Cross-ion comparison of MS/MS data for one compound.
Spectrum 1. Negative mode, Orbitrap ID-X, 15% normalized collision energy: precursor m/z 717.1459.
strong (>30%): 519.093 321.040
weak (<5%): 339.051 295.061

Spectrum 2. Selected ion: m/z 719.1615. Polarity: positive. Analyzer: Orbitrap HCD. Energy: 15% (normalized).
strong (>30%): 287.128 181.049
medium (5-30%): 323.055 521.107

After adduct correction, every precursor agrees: 718.1532 from 717.1459 as [M-H]-, 718.1542 from 719.1615 as [M+H]+.
Question: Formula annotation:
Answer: C36H30O16
Question: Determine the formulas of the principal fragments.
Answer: from the [M-H]- precursor, 519.093 C27H19O11-; 339.051 C18H11O7-; 321.040 C18H9O6-; 295.061 C17H11O5-
Question: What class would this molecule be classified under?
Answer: Phenylpropanoids and polyketides / 2-arylbenzofuran flavonoids
Question: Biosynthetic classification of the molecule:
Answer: Shikimates and Phenylpropanoids; Lignans
Question: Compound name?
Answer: Salvianolic acid B
Question: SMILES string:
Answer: O=C(C=Cc1ccc(O)c2c1C(C(=O)OC(Cc1ccc(O)c(O)c1)C(=O)O)C(c1ccc(O)c(O)c1)O2)OC(Cc1ccc(O)c(O)c1)C(=O)O
Question: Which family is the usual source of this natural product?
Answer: Lamiaceae
